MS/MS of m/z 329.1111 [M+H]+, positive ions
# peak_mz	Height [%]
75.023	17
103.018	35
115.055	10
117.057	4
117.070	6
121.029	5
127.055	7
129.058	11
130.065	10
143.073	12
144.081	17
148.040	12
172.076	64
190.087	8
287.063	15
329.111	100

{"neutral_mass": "328.1035", "candidate_formulas": "C15H15F3N2O3 (+1.1 ppm), C13H17F5N2S (+1.7 ppm), C13H12N8O3 (+1.8 ppm), C14H26Cl2O2S (+2.3 ppm), C13H15ClF2N6 (+7.1 ppm); 72 CHNOPSFCl formulas within 10 ppm", "formula": "C15H15F3N2O3", "rdbe": "8", "smiles": "O=C(COC(=O)c1ccc(N2CC=CC2)cc1)NCC(F)(F)F", "instrument": "Bruker timsTOF Pro 2", "collision_energy": "stepped 20/40/60 eV", "ccs": "183.4"}
